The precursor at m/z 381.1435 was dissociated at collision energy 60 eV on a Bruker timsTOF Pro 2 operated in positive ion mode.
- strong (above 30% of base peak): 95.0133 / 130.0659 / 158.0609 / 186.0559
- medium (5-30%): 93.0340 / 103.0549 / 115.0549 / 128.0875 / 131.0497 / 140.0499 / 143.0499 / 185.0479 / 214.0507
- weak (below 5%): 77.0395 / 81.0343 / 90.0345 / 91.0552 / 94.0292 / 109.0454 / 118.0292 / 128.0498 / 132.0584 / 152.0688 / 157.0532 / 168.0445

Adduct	[M+H]+
Formula	C19H19F3N2O3
Fragments	214.0507 C12H8NO3+, 168.0445 C11H6NO+, 152.0688 C6H9F3N+, 140.0499 C10H6N+, 131.0497 C9H7O+, 128.0875 C7H11FN+, 118.0292 C7H4NO+, 93.0340 C6H5O+
Rdbe	10
Smiles	CC1(C)C(C(F)(F)F)CCN1C(=O)c1cccc(NC(=O)c2ccco2)c1
